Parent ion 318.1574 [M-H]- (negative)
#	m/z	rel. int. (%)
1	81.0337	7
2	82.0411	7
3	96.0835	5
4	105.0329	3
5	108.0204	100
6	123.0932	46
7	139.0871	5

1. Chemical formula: C15H21N5O3
2. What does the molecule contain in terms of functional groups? carboxylic acid, amide, pyrazole
3. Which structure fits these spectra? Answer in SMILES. CC(C)Cn1cc(C(=O)Nc2ccn(C(C)(C)C(=O)O)n2)cn1
4. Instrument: Bruker timsTOF Pro 2
5. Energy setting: 60 eV
6. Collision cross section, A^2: 173.7
